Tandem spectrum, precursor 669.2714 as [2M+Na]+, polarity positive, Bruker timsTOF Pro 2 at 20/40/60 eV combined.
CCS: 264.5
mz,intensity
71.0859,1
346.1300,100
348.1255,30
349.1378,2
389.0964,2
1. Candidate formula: C16H22ClN3O2
2. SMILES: Cc1c(Cl)cccc1N1CCN(C(=O)N2CCOCC2)CC1
